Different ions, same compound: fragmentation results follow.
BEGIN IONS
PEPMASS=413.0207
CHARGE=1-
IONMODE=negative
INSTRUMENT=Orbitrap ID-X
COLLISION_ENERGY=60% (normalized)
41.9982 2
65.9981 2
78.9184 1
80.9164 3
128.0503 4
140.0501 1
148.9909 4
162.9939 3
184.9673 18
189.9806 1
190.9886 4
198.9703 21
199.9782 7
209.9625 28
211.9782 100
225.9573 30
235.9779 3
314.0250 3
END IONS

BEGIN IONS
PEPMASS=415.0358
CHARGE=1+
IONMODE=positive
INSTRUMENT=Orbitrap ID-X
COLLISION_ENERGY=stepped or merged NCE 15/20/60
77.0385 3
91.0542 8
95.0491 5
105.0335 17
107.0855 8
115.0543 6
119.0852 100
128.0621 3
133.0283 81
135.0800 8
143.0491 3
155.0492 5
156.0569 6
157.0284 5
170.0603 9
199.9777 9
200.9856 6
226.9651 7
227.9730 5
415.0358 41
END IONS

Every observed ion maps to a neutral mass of 414.0280 from 413.0207 as [M-H]-, 414.0285 from 415.0358 as [M+H]+.
Formula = C19H12Cl2N4O3
Fragments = from the [M-H]- precursor, 184.9673 C7H3Cl2N2-; 148.9909 C7H2ClN2-
Class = Organoheterocyclic compounds > Benzofurans > Benzofuranones
Smiles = Cc1[nH]n(-c2nc3c(Cl)c(Cl)ccc3[nH]2)c(=O)c1C1OC(=O)c2ccccc21
